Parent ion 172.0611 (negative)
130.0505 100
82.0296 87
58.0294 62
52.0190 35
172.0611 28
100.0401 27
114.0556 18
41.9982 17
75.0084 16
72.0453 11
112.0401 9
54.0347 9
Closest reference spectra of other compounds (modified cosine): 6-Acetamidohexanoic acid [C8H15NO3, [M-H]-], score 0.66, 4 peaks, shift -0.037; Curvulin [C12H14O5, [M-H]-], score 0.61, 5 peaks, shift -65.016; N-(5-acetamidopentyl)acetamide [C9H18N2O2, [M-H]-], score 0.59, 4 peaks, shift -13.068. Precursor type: [M-H]-. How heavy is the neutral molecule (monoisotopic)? 173.0688. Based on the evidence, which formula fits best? C7H11NO4. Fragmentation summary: 130.0505 C5H8NO3-, 82.0296 C4H4NO-, 58.0294 C2H4NO-. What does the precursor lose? C2H2O (ketene) to 130.0505. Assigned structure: CC(=O)N1CC(OCC(=O)O)C1. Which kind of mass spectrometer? Orbitrap ID-X, MSn scans merged into one pseudo-MS2. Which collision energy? merged NCE 15/20/40/60.
